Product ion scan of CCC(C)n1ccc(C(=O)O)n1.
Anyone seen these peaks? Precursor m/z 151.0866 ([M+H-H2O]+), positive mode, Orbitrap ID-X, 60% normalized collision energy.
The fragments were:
* 95.0236 (100)
* 40.0180 (33)
* 67.0175 (19)
* 41.0384 (14)
* 57.0696 (9)
